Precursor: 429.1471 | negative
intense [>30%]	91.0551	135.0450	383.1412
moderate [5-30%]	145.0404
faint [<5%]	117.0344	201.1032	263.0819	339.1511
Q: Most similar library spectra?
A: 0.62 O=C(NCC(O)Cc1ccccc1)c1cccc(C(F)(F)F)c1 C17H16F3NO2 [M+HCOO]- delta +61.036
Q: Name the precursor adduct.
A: [M+HCOO]-
Q: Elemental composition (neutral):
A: C21H21FN2O4
Q: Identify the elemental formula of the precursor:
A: C22H22FN2O6-
Q: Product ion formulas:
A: 383.1412 C21H20FN2O4-, 339.1511 C20H20FN2O2-, 135.0450 C8H7O2-, 117.0344 C8H5O-, 91.0551 C7H7-
Q: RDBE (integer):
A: 12
Q: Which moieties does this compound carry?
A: carboxylic acid; amide; benzene ring; piperidine; aryl fluoride
Q: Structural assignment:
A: C(C(=O)NC1CCN(C(=O)c2ccccc2F)CC1)c1cccc(C(=O)O)c1
Q: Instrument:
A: Orbitrap ID-X, MSn scans merged into one pseudo-MS2
Q: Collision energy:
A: merged NCE 15/20/40/60
